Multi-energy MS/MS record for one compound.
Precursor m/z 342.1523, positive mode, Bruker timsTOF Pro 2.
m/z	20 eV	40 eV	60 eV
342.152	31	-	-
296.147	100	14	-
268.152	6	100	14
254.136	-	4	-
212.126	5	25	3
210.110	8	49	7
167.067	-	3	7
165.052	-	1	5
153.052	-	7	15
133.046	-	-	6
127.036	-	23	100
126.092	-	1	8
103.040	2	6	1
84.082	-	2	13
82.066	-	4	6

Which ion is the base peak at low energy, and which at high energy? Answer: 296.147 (C16H20F2NO2+) and 127.036 (C7H5F2+), respectively.
Q: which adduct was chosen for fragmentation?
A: [M+H]+
Q: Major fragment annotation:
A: 296.147 C16H20F2NO2+, 268.152 C15H20F2NO+, 212.126 C12H16F2N+, 210.110 C12H14F2N+, 153.052 C9H7F2+, 127.036 C7H5F2+, 84.082 C5H10N+
Q: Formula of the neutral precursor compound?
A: C17H21F2NO4
Q: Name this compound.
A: 3-{4-[(3,4-difluorophenyl)methyl]piperidin-1-yl}-2-methoxy-2-methyl-3-oxopropanoic acid
Q: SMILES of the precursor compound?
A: COC(C)(C(=O)O)C(=O)N1CCC(Cc2ccc(F)c(F)c2)CC1
